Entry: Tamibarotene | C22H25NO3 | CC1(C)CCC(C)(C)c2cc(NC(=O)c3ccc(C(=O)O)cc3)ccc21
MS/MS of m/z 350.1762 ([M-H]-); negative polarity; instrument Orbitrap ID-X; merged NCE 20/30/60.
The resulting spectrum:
#MZ	relative abundance (%)	label
290.1539	8	C20H20NO-
306.1850	97	C21H24NO-
350.1745	100	C22H24NO3-
